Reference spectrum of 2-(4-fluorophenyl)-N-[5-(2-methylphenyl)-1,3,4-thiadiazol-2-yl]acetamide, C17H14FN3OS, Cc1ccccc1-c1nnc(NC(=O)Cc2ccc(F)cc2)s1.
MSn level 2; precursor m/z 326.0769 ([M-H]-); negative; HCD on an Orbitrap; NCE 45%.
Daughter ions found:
41.0143/0.035 | 57.9755/0.473 | 72.9865/0.055 | 135.0254/0.093 = C8H4FO-
143.0420/0.057 | 149.0327/0.021 | 177.0472/1.000 | 190.0448/0.223 = C9H8N3S-
